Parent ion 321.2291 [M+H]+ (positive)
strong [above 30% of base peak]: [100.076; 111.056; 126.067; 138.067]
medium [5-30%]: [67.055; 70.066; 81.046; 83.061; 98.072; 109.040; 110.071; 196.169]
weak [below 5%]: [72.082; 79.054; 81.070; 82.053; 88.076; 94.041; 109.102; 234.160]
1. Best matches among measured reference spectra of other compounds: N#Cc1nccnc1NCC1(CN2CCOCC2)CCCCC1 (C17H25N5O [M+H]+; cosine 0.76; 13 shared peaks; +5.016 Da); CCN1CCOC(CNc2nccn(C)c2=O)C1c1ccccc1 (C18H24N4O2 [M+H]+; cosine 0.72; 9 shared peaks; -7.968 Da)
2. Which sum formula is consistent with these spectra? C17H28N4O2
3. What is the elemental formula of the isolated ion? C17H29N4O2+
4. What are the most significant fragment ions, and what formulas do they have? 138.067 C6H8N3O+; 126.067 C5H8N3O+; 111.056 C5H7N2O+; 100.076 C5H10NO+; 83.061 C4H7N2+
5. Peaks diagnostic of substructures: 100.076 = methylene-morpholinium
6. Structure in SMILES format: Cn1ccnc(NCC2(CN3CCOCC3)CCCCC2)c1=O
7. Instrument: Bruker timsTOF Pro 2
8. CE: 60 eV
9. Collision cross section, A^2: 175.3
